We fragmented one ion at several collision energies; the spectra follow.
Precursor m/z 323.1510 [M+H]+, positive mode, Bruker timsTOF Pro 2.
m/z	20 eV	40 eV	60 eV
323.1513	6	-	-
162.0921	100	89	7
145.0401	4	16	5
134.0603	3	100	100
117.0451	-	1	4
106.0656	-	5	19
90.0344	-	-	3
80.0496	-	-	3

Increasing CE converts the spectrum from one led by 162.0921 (C10H12NO+) to one led by 134.0603 (C8H8NO+).
What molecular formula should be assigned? C18H18N4O2. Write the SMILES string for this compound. O=C(NC1CCCOC1c1ccncc1)c1cccc2cn[nH]c12.
